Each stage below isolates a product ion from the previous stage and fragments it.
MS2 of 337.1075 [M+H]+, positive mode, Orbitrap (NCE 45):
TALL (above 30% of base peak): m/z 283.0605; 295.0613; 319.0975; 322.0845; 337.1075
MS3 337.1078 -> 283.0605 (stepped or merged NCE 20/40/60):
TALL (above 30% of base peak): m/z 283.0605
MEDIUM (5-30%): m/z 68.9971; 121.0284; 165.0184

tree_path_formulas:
C20H17O5+ -(C4H6)-> C16H11O5+
1. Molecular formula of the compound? C20H16O5
2. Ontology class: Flavonoids / Pyranoflavonoids
3. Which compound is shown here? Carpachromene
4. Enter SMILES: c1cc(O)ccc1-c1cc(=O)c2c(O)c3c(cc2o1)OC(C)(C)C=C3
